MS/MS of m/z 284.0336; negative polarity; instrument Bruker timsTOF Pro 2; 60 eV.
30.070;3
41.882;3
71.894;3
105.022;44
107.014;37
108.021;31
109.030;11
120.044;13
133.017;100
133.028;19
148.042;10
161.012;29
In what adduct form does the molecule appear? [M-H]-. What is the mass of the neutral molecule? 285.0404. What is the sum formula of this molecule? C12H12ClNO5. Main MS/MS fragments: 161.012 C8H3NO3-; 148.042 C8H6NO2-; 133.028 C8H5O2-; 133.017 C7H3NO2-; 107.014 C6H3O2-. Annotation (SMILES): c1c(C(=O)NC(C)C(=O)O)cc2c(c1Cl)OCCO2.
